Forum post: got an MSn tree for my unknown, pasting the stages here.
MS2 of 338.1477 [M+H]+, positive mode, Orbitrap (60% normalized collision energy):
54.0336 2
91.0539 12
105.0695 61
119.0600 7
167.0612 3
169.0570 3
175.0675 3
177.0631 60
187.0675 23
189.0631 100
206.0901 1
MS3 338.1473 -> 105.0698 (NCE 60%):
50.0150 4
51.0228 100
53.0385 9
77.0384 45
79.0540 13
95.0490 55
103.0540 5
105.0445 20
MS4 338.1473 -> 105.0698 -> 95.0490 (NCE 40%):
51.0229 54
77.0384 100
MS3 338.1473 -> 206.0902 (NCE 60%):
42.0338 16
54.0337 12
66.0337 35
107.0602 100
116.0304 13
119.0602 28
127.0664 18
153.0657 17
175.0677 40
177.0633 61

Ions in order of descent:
C17H19F3N3O+ -(C9H10F3N3O)-> C8H9+
C17H19F3N3O+ -(C9H8O)-> C8H11F3N3+
formula	C17H18F3N3O
smiles	Cc1cc(C(F)(F)F)nc(CCNC(=O)CCc2ccccc2)n1
